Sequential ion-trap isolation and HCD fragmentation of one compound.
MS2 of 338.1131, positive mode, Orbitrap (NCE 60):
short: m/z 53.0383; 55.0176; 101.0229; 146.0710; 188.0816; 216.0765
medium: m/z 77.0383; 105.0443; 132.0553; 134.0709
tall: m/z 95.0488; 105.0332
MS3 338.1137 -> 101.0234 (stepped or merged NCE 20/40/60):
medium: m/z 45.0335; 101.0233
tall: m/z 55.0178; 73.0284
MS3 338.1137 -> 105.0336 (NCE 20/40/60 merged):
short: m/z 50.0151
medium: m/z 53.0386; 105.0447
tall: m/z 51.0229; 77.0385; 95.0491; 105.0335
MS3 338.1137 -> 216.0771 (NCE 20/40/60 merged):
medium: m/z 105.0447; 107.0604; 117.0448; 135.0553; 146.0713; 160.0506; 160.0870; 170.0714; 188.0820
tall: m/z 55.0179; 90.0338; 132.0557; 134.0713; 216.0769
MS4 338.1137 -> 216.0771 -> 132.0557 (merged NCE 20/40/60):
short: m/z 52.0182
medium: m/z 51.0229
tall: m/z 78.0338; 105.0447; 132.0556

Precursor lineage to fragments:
C18H16N3O4+ -(C14H11N3O)-> C4H5O3+
C18H16N3O4+ -(C11H11N3O3)-> C7H5O+
C18H16N3O4+ -(C7H6O2)-> C11H10N3O2+ -(C4H4O2)-> C7H6N3+
Question: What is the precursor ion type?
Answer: [M+H]+
Question: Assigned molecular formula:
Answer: C18H15N3O4
Question: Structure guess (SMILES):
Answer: O=C(O)CCC(=O)Nc1ccc2c(cnn2C(=O)c2ccccc2)c1
